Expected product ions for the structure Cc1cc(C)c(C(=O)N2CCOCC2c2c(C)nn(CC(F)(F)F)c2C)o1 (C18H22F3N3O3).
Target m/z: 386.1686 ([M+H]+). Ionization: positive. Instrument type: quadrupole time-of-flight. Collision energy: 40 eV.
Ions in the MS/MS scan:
{'123.045' '100'; '166.087' '16'; '221.090' '10' = C9H12F3N2O+; '203.080' '2' = C9H10F3N2+}
Ion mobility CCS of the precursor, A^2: 187.9
